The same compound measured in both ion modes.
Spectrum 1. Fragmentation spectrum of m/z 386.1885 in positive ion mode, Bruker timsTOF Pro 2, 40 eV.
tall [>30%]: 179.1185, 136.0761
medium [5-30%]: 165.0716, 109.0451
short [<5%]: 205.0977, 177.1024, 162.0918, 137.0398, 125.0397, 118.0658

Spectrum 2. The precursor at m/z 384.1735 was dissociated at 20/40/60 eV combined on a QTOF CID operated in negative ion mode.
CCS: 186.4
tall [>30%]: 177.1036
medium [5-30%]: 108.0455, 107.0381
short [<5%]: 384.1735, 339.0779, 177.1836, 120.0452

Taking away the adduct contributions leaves 385.1812 from 386.1885 as [M+H]+, 385.1808 from 384.1735 as [M-H]-.
Which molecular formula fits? C21H24FN3O3
Give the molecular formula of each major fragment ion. from the [M-H]- precursor, 177.1036 C10H13N2O-; 108.0455 C6H6NO-; 107.0381 C6H5NO-
Q: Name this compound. N-(7-fluoro-2,3,4,5-tetrahydro-1-benzoxepin-5-yl)-4-(2-hydroxyphenyl)piperazine-1-carboxamide
Please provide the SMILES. O=C(NC1CCCOc2ccc(F)cc21)N1CCN(c2ccccc2O)CC1
